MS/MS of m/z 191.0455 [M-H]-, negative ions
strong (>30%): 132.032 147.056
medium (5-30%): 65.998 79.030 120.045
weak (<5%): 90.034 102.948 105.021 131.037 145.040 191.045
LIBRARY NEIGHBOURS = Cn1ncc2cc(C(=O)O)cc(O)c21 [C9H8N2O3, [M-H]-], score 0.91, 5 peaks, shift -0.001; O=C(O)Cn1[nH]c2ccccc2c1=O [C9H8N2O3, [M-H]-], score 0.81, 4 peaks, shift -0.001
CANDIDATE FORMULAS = C7H10F2N2S (-2.6 ppm), C9H8N2O3 (-3.7 ppm)
FORMULA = C9H8N2O3
FRAGMENTS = 147.056 C8H7N2O-, 132.032 C7H4N2O-, 131.037 C8H5NO-
NEUTRAL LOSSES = CO2 (carbon dioxide) to 147.056
GROUPS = carboxylic acid; phenol; benzene ring; pyrazole
SMILES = Cn1ncc2c(O)cc(C(=O)O)cc21
INSTRUMENT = Orbitrap ID-X
COLLISION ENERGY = 30% (normalized)
